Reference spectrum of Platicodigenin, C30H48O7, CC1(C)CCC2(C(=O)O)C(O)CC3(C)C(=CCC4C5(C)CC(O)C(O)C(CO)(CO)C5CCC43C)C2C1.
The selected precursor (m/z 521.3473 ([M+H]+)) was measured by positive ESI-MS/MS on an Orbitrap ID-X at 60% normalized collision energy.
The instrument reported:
- +++ (>30%): 93.0693 95.0851 105.0695 107.0851 119.0850 121.1007 145.1007 203.1426
